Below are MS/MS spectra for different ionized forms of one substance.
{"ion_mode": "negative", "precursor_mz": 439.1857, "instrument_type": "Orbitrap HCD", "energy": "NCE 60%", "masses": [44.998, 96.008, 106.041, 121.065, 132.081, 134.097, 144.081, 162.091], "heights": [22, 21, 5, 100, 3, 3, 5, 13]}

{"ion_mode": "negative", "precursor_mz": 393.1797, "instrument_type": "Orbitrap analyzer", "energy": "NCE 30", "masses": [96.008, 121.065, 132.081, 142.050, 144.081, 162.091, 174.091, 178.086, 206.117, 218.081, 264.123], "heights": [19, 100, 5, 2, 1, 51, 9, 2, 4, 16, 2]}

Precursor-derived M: 394.1875 from 439.1857 as [M+HCOO]-, 394.1870 from 393.1797 as [M-H]-.
- What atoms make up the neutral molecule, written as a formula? C23H26N2O4
- Which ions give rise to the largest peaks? from the [M+HCOO]- precursor, 162.091 C10H12NO-, 144.081 C10H10N-, 121.065 C8H9O-, 106.041 C7H6O-, 44.998 CHO2-
- Proposed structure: CCOC(=O)C(Cc1c[nH]c2ccccc12)NC(=O)COc1ccc(CC)cc1
